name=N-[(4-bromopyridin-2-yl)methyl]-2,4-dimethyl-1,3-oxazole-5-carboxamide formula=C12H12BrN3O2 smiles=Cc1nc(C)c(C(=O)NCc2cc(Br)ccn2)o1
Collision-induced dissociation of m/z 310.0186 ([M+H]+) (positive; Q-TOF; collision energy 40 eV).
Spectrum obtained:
m/z Intensität
68.0504 0.15
90.0341 0.07
91.0422 0.09
96.0449 0.79
98.0613 0.05
124.0402 0.27
142.9497 0.06
169.9607 1.00
187.9717 0.03
212.9663 0.06
222.9866 0.03
292.0084 0.02
